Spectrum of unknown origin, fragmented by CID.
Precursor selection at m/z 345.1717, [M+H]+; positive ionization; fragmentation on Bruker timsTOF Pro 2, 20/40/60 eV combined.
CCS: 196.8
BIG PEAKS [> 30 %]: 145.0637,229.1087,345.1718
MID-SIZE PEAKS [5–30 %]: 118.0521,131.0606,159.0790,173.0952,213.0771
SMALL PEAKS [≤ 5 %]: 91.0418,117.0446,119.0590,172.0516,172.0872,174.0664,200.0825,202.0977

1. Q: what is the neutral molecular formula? C21H20N4O
2. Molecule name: N-cyclopropyl-N-(2,3-dihydro-1H-inden-1-yl)-4-(1H-1,2,4-triazol-1-yl)benzamide
3. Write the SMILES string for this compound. O=C(c1ccc(-n2cncn2)cc1)N(C1CC1)C1CCc2ccccc21
